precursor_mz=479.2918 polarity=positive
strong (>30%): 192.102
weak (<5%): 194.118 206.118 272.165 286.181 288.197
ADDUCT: [M+H]+
FORMULA: C29H38N2O4
FRAGMENTS: 288.197 C18H26NO2+, 192.102 C11H14NO2+
CLASS: Tetrahydroisoquinolines
GROUPS: methoxy; secondary amine; tertiary amine; benzene ring
NAME: Dehydroemetine
SMILES: CCC1=C(CC2NCCc3cc(OC)c(OC)cc32)CC2c3cc(OC)c(OC)cc3CCN2C1
INSTRUMENT: Orbitrap ID-X
COLLISION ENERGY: 30% (normalized)
